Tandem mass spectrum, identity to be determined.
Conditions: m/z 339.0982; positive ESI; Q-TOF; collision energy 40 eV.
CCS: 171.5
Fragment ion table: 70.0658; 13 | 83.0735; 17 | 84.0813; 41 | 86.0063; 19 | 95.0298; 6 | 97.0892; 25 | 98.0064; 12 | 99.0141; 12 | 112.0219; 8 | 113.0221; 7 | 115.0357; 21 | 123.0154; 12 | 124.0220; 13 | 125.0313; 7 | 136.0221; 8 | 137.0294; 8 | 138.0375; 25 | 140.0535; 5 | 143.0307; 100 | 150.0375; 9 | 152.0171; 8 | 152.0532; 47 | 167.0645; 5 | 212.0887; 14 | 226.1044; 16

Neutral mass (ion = [M+H]+): 339.0982 - 1.0073 = 338.0909 Da.
Formula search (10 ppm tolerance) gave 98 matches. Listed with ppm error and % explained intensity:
C9H16F2N8S2 +0.5 ppm, 100%
C13H17F3N2O3S -0.8 ppm, 100%
C16H16F2N2O2S +2.6 ppm, 100%
Same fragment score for C16H16F2N2O2S and C9H16F2N8S2; reported formula C16H16F2N2O2S (error +2.6 ppm, RDBE 9).
Identify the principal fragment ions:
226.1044 C12H14F2NO+, loss of C4H3NOS
152.0532 C8H10NS+, loss of C8H7F2NO2
143.0307 C7H5F2O+, loss of C9H12N2OS
138.0375 C7H8NS+, loss of C9H9F2NO2
115.0357 C6H5F2+, loss of C10H12N2O2S
97.0892 C6H11N+, loss of C10H6F2NO2S
86.0063 C3H4NS+, loss of C13H13F2NO2
84.0813 C5H10N+, loss of C11H7F2NO2S; tetrahydropyridinium (piperidine type)
83.0735 C5H9N+, loss of C11H8F2NO2S
Result: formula C16H16F2N2O2S, SMILES O=C(COc1ccc(F)cc1F)N1CCCCC1c1nccs1
